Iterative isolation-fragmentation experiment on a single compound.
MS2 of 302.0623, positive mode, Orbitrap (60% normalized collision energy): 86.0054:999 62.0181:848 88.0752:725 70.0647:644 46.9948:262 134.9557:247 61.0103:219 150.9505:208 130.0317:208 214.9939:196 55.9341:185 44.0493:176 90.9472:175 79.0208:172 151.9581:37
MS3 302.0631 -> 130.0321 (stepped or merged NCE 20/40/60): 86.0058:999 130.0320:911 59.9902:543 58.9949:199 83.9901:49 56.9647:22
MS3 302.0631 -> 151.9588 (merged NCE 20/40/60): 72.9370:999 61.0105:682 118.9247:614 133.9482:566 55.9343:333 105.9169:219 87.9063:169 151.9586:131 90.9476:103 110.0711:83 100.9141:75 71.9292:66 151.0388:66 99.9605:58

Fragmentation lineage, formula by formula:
C11H16N3O3S2+ -(C6H8N2O2S)-> C5H8NOS+
ADDUCT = [M+H]+
FORMULA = C11H15N3O3S2
SMILES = NS(=O)(=O)c1ccc(NC(=S)N2CCOCC2)cc1
